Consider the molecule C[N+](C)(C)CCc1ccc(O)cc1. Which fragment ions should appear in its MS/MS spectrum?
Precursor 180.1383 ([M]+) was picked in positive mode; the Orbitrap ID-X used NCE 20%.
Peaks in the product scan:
[60.0804, 24%] <C3H10N+>,
[121.0644, 100%] <C8H9O+>,
[180.1382, 53%] <C11H18NO+>
